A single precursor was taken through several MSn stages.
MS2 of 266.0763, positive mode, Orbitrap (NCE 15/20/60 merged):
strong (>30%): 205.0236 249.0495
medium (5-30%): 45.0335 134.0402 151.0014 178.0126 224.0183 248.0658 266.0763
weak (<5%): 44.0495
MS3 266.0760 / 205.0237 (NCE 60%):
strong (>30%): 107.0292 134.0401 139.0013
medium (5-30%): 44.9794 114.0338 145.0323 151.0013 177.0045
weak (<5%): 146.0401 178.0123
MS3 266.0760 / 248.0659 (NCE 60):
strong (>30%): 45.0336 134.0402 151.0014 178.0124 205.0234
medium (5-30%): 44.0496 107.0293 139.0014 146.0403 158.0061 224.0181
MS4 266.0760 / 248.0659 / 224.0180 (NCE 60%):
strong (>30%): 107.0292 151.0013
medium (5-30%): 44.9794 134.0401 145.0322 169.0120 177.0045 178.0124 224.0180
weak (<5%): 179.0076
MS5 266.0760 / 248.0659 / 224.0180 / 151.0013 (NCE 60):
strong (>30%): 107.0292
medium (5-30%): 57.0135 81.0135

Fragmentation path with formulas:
C12H13FN3OS+, minus C2H7NO gives C10H6FN2S+
C12H13FN3OS+, minus H2O gives C12H11FN3S+
Give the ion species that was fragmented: [M+H]+
Best-fit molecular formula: C12H12FN3OS
Structure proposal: NCCNC(=O)c1ncsc1-c1cccc(F)c1
